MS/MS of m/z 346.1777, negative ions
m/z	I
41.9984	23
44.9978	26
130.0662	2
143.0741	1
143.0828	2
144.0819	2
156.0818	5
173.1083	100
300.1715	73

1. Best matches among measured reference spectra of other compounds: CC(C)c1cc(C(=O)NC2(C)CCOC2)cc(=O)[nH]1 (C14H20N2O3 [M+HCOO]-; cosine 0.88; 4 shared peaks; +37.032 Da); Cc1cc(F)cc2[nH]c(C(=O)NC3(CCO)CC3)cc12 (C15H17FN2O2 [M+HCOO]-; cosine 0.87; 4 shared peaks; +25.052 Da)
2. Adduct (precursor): [M+HCOO]-
3. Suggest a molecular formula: C17H23N3O2
4. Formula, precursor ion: C18H24N3O4-
5. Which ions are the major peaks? 300.1715 C17H22N3O2-, 173.1083 C11H13N2-, 156.0818 C11H10N-, 41.9984 CNO-
6. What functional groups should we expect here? urea, benzene ring, indole
7. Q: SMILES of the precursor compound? Cc1cccc2[nH]cc(CCNC(=O)NC3CCOCC3)c12
8. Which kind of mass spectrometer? Orbitrap ID-X, MSn scans merged into one pseudo-MS2
9. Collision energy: merged NCE 15/20/40/60
